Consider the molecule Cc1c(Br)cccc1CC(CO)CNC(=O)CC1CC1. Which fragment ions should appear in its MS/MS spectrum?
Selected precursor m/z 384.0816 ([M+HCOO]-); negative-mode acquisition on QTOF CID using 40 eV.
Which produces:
> 30 %: 78.918 [Br-] / 98.060 [C5H8NO-] / 338.075 [C16H21BrNO2-].
Collision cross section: 199.5
